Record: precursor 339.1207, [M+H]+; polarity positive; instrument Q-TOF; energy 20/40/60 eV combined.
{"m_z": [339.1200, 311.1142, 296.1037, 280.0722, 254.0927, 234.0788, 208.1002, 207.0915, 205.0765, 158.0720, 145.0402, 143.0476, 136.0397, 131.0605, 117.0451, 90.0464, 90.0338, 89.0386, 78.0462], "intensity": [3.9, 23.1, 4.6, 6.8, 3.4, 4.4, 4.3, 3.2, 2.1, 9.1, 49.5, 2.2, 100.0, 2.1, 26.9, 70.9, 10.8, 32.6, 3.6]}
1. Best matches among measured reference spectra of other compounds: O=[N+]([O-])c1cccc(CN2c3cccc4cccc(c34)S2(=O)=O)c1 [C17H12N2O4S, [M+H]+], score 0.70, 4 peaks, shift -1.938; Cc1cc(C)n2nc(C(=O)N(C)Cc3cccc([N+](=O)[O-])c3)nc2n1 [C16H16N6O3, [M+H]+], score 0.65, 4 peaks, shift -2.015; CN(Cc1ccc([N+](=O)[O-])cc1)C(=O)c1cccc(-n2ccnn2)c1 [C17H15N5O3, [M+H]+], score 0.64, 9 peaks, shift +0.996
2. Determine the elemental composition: C16H14N6O3
3. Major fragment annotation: 208.1002 C14H12N2+, 145.0402 C8H5N2O+, 136.0397 C7H6NO2+, 117.0451 C7H5N2+, 90.0464 C7H6+, 90.0338 C6H4N+, 89.0386 C7H5+, 78.0462 C6H6+
4. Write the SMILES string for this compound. CN(Cc1cccc([N+](=O)[O-])c1)C(=O)c1cccc(-n2cnnn2)c1
